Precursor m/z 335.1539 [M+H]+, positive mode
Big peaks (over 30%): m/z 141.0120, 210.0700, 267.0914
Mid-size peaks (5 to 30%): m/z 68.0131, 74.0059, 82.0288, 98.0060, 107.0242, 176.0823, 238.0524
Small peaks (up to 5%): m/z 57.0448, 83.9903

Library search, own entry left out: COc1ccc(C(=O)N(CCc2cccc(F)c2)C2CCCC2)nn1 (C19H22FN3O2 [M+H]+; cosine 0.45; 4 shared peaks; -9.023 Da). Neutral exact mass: 334.1463. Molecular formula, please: C16H22N4O2S. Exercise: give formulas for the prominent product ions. 267.0914 C11H15N4O2S+; 238.0524 C9H10N4O2S+. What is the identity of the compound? 5-(cyclopentylthio)-1,3-dimethyl-7-propylpyrimido[4,5-d]pyrimidine-2,4(1H,3H)-dione. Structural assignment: CCCc1nc(SC2CCCC2)c2c(=O)n(C)c(=O)n(C)c2n1. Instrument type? Orbitrap ID-X. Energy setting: NCE 60%.
